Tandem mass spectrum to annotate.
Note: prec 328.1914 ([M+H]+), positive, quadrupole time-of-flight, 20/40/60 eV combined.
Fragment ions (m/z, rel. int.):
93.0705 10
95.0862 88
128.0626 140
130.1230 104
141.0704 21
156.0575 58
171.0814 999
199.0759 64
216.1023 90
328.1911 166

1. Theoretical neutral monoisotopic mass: 327.1834
2. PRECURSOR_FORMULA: C20H26NO3+
3. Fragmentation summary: 216.1023 C13H14NO2+; 171.0814 C12H11O+; 130.1230 C7H16NO+; 128.0626 C10H8+; 95.0862 C7H11+
4. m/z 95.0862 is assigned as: C7H11+
5. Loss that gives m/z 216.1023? C7H12O
6. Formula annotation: C20H25NO3
7. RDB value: 9
8. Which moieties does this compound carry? amide; alcohol; methoxy; benzene ring
9. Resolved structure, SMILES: COc1ccc2cccc(CC(=O)NC3CCC(CO)CC3)c2c1
